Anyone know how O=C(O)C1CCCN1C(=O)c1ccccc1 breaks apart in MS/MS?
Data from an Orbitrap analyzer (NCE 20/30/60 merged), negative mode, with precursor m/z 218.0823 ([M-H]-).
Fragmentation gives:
- Tall, 30-100%: 146.060 174.092 218.081
- Medium, 5-30%: 40.019 96.045 144.045 172.076
- Short, 0-5%: 60.993 66.034 118.066 119.049 156.081 160.076
